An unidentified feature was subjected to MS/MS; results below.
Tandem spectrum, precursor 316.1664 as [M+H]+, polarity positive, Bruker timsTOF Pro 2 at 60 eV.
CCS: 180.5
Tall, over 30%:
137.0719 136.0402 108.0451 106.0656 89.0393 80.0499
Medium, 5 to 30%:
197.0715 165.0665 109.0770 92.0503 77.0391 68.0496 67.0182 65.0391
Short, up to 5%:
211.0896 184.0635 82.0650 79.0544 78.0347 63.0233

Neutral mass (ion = [M+H]+): 316.1664 - 1.0073 = 315.1591 Da.
The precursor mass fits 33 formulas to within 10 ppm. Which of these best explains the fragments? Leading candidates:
C17H21N3O3 +2.6 ppm, 100%
C11H22N7O2P +5.9 ppm, 99%
C10H18FN9O2 +7.5 ppm, 99%
Since C17H21N3O3 explains more fragment intensity than any rival, it was chosen (+2.6 ppm, RDBE 9).
Fragment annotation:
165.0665 C8H9N2O2+, loss of C9H13NO
137.0719 C7H9N2O+, loss of C10H13NO2
136.0402 C7H6NO2+, loss of C10H16N2O
108.0451 C6H6NO+, loss of C11H16N2O2
106.0656 C7H8N+, loss of C10H14N2O3
89.0393 C7H5+, loss of C10H17N3O3
77.0391 C6H5+, loss of C11H17N3O3; phenyl
Note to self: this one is CCOCc1ccc(NC(=O)c2c(C)c(C)nn(C)c2=O)cc1, C17H21N3O3.
